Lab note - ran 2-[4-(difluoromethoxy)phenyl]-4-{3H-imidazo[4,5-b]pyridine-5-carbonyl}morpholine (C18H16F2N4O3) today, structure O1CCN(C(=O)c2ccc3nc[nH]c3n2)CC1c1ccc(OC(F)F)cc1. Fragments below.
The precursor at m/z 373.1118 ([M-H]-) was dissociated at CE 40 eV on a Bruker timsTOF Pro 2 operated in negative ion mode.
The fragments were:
117.0327|14
118.0406|100
132.0564|2
162.0310|11
172.0391|5
183.0675|3
185.0432|4
187.0619|10
201.0782|10
205.0735|2
373.1119|19
